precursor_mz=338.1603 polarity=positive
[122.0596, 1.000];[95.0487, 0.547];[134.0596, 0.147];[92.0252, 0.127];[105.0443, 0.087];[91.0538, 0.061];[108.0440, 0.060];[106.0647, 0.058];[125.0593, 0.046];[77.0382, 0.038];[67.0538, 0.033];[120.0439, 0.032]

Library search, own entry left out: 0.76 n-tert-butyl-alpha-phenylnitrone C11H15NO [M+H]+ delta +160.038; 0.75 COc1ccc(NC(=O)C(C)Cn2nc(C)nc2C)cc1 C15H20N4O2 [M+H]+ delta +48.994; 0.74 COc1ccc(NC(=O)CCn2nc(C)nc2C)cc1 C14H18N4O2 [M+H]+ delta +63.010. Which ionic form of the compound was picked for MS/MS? [M+H]+. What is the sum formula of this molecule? C18H19N5O2. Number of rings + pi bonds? 12. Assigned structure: CCN(C(=O)c1nnn(-c2ccc(OC)cc2)n1)c1ccccc1C. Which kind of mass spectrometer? Orbitrap ID-X. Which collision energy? NCE 60%.
